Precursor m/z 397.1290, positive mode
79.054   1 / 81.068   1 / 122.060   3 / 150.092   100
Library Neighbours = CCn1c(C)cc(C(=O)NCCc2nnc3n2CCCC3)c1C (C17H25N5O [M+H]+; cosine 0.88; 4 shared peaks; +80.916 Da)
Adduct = [M+Na]+
Formula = C20H23ClN2O3
Fragments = 150.092 C9H12NO+; 122.060 C7H8NO+
Groups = carboxylic acid; amide; benzene ring; pyrrolidine; aryl chloride
Smiles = CCn1c(C)cc(C(=O)N2CC(C(=O)O)C(c3ccc(Cl)cc3)C2)c1C
Name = (3S,4R)-4-(4-chlorophenyl)-1-(1-ethyl-2,5-dimethyl-1H-pyrrole-3-carbonyl)pyrrolidine-3-carboxylic acid
Instrument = Bruker timsTOF Pro 2
Collision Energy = 40 eV
Ccs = 205.3
